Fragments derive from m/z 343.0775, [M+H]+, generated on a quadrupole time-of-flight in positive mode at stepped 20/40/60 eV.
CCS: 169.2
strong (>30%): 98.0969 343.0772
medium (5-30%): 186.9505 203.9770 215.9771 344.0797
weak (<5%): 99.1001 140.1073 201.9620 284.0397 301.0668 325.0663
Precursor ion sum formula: C13H20BrN4O2+
Fragmentation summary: 301.0668 C11H18BrN4O+; 215.9771 C6H7BrN3O+; 203.9770 C5H7BrN3O+; 186.9505 C5H4BrN2O+; 98.0969 C6H12N+
What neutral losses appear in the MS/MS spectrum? C2H2O (ketene) to 301.0668
Proposed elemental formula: C13H19BrN4O2
Rings/DBs: 6
Resolved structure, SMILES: COc1nc(NCC2CCN(C(C)=O)CC2)ncc1Br
